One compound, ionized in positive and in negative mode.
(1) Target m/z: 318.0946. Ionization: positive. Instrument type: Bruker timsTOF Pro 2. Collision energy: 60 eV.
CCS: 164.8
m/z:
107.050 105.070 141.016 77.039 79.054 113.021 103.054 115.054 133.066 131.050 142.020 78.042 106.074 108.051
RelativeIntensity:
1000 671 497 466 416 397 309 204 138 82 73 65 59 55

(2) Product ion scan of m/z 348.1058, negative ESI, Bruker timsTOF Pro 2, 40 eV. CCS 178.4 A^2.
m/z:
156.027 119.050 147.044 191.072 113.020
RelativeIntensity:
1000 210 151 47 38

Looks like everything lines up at 349.1135 from 318.0946 as [M+H-CH3OH]+; 349.1131 from 348.1058 as [M-H]- neutral.
formula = C18H17F2NO4
fragments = from the [M-H]- precursor, 156.027 C7H4F2NO-; 147.044 C9H7O2-; 119.050 C8H7O-; 113.020 C6H3F2-
smiles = Fc1ccc(C(=O)NCC(Cc2ccc(O)cc2)C(=O)OC)cc1F
name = methyl 3-[(3,4-difluorophenyl)formamido]-2-[(4-hydroxyphenyl)methyl]propanoate
